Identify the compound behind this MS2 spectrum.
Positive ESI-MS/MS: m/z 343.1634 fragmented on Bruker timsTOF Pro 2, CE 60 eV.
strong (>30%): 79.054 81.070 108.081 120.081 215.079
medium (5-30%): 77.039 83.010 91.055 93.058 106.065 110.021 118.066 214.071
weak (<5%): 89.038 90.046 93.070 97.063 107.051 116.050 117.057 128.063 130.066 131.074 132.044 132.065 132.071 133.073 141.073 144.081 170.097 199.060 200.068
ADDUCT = [M+H]+
NEUTRAL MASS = 342.1555
PRECURSOR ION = C17H22F3N2O2+
FRAGMENTS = 120.081 C8H10N+, 81.070 C6H9+, 79.054 C6H7+
DIAGNOSTIC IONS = 91.055 = benzyl/tropylium, 77.039 = phenyl
FORMULA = C17H21F3N2O2
GROUPS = amide; alcohol; tertiary amine; benzene ring; trifluoromethyl
SMILES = O=C(Nc1cccc2c1CN(CC(F)(F)F)C2)C1CCC(O)CC1
NAME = 4-hydroxy-N-[2-(2,2,2-trifluoroethyl)-2,3-dihydro-1H-isoindol-4-yl]cyclohexane-1-carboxamide
